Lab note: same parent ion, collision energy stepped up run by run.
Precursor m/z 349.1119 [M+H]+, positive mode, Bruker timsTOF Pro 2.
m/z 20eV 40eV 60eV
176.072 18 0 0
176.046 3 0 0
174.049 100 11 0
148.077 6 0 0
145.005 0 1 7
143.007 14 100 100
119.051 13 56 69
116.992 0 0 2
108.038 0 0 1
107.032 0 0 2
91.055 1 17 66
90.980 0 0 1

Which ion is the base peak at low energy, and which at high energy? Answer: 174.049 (C8H10ClFN+) and 143.007 (C7H5ClF+), respectively.
1. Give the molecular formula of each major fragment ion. 176.072 C10H10NO2+; 174.049 C8H10ClFN+; 143.007 C7H5ClF+
2. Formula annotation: C18H18ClFN2O2
3. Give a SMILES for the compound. Cc1cccc(C(=O)NCC(=O)N(C)Cc2c(F)cccc2Cl)c1
